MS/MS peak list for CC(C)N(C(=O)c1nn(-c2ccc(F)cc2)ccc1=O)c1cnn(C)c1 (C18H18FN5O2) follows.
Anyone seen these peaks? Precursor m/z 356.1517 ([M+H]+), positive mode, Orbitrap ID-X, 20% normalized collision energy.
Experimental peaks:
abundant (above 30% of base peak): 296.095,314.105,356.151
less abundant (5-30%): 235.051
low abundance (below 5%): 148.087
